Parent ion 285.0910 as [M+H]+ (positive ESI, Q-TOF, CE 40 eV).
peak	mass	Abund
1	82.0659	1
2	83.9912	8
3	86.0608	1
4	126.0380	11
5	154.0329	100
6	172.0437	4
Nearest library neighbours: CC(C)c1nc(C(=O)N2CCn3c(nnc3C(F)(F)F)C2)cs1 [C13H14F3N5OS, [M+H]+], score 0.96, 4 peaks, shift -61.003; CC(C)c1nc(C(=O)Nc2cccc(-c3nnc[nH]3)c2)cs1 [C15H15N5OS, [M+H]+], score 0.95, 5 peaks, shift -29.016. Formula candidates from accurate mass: C12H16N2O4S (+2.3 ppm), C11H21ClO4S (-4.2 ppm), C9H15ClF2N4O2 (-5.1 ppm); 42 CHNOPSFCl formulas within 10 ppm. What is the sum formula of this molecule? C12H16N2O4S. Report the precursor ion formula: C12H17N2O4S+. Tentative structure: CC(C)c1nc(C(=O)N2CCOC(C(=O)O)C2)cs1.
